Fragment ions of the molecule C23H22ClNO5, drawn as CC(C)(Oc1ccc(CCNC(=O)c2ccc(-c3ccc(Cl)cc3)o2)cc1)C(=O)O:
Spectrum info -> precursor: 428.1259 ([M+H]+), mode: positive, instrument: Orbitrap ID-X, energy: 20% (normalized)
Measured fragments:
428.1258(17)
382.1205(100)
342.0890(77)
207.1016(16)
205.0051(32)
189.0910(18)
161.0960(13)
121.0647(29)
